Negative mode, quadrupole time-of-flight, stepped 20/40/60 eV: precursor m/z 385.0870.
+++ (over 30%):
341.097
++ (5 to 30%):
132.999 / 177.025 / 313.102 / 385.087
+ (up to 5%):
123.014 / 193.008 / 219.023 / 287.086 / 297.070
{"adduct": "[M-H]-", "neutral_mass": "386.0936", "candidate_formulas": "C19H16ClFN4O2 (-0.8 ppm), C11H18Cl2F2N8O (-1.5 ppm), C19H18N2O5S (+1.6 ppm), C17H15ClF4N4 (+5.5 ppm); 178 CHNOPSFCl formulas within 10 ppm", "formula": "C19H18N2O5S", "smiles": "OC(=O)c1cc(CNC(=O)c2ccc3c(c2)NC(=O)C(C)S3)ccc1OC"}
